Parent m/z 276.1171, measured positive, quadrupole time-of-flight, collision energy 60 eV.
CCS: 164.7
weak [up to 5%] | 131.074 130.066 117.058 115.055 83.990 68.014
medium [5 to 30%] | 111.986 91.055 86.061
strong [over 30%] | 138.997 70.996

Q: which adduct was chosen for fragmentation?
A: [M+H]+
Q: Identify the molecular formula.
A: C14H17N3OS
Q: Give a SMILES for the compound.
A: CCN(C)C(=O)Nc1nc(Cc2ccccc2)cs1
